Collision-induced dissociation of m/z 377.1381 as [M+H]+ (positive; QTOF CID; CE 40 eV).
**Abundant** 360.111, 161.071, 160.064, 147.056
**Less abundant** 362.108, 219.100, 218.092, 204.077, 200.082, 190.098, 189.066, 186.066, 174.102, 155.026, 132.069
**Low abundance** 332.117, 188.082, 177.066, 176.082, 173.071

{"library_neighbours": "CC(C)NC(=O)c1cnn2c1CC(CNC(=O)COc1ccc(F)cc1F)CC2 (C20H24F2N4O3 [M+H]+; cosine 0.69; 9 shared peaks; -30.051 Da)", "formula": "C18H21ClN4O3", "neutral_losses": "H3N (ammonia) to 360.111", "smiles": "n1cc(C(N)=O)c2n1CCC(CNC(=O)COc1ccc(Cl)cc1C)C2"}
